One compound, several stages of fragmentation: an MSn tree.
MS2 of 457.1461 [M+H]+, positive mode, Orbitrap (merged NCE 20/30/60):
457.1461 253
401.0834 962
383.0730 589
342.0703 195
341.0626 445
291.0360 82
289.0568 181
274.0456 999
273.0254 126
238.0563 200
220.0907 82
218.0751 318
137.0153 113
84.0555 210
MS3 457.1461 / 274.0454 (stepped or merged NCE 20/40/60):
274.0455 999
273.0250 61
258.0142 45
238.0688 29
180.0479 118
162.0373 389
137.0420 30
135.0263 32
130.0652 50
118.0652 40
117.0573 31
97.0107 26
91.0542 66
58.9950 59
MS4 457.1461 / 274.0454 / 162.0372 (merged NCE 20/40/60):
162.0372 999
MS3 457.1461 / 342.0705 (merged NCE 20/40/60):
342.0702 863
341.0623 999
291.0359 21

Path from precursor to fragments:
C23H26ClN4O2S+, minus C8H13N3O2 gives C15H13ClNS+
{"formula": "C23H25ClN4O2S", "smiles": "Cc1sc2c(c1C)C(c1ccc(Cl)cc1)=NC(CC(=O)OC(C)(C)C)c1nnc(C)n1-2", "name": "(-)-JQ1"}
